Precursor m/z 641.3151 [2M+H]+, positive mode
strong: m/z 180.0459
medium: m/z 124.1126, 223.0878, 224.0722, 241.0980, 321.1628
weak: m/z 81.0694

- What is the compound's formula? C17H21FN2O3
- Enter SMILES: CC(=O)Nc1ccc(F)c(C(=O)N2CCOC3CCCCC32)c1
- Which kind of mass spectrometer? Bruker timsTOF Pro 2
- CE: 60 eV
- CCS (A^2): 239.5
